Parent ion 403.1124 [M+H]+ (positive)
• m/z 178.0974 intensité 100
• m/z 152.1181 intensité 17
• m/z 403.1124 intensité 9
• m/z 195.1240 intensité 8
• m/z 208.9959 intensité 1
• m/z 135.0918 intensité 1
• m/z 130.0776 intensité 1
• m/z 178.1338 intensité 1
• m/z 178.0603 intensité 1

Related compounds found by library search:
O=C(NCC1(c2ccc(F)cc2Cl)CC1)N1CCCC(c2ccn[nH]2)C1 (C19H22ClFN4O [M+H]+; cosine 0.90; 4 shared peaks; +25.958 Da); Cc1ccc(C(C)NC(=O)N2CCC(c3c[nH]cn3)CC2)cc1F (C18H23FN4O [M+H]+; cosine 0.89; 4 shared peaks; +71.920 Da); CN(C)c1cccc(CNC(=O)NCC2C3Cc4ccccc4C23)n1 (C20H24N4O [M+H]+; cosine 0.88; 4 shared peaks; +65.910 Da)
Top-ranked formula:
C19H23BrN4O
Annotate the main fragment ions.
195.1240 C9H15N4O+, 178.0974 C9H12N3O+, 152.1181 C8H14N3+
rdbe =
10
Structure, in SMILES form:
Cc1cnn(C2CCN(C(=O)NCC3(c4cccc(Br)c4)CC3)C2)c1
Instrument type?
Orbitrap ID-X
Which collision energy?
NCE 20%
